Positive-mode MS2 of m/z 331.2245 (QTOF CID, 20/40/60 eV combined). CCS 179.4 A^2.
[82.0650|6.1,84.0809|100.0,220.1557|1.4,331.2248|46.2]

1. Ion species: [M+H]+
2. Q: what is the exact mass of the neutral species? 330.2168
3. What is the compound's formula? C17H26N6O
4. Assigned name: N-cyclopropyl-6-[4-(1-methylpyrrolidine-2-carbonyl)piperazin-1-yl]pyrimidin-4-amine
5. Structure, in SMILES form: CN1CCCC1C(=O)N1CCN(c2cc(NC3CC3)ncn2)CC1
